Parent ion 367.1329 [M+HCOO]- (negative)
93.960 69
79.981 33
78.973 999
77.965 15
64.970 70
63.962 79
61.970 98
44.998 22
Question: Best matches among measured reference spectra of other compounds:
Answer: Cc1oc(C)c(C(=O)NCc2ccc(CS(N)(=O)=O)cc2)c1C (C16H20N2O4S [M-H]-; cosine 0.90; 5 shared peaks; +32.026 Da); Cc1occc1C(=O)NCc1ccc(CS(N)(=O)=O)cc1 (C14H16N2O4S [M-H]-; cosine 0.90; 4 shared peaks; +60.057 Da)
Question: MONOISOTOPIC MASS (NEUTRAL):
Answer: 322.1351
Question: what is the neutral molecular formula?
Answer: C16H22N2O3S
Question: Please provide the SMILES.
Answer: c1c(CS(N)(=O)=O)cccc1C(=O)NC1CC12CCCCC2
Question: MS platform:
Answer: Orbitrap ID-X
Question: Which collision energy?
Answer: 60% (normalized)
